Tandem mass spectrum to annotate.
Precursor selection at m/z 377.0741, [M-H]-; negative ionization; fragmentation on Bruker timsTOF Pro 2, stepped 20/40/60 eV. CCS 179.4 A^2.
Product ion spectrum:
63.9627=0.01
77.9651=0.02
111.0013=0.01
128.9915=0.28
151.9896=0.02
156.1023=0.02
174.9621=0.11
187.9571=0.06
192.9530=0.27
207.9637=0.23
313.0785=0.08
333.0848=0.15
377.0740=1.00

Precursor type [M-H]-; M(neutral) = 377.0741 + 1.0073 = 378.0814 Da.
Taking C15H20ClFN2O4S from the 168 candidates at 10 ppm (-0.7 ppm error, RDBE 6).
Interpreting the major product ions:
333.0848 C14H19ClFN2O2S-, loss of carbon dioxide (CO2)
313.0785 C14H18ClN2O2S-, loss of CHFO2
207.9637 C6H4ClFNO2S-, loss of C9H15NO2
192.9530 C6H3ClFO2S-, loss of C9H16N2O2
187.9571 C6H3ClNO2S-, loss of C9H16FNO2
128.9915 C6H3ClF-, loss of C9H16N2O4S
Output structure CCN(CC(=O)O)C1CCN(S(=O)(=O)c2cccc(Cl)c2F)CC1, formula C15H20ClFN2O4S.
